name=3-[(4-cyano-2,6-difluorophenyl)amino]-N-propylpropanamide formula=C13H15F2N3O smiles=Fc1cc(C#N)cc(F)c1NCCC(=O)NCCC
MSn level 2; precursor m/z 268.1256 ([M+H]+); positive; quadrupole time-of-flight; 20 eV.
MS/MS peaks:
mz,intensity,formula
268.127,217,C13H16F2N3O+
250.117,35,C13H14F2N3+
167.042,999,C8H5F2N2+
114.092,717,C6H12NO+
102.092,308,C5H12NO+
84.081,54,C5H10N+
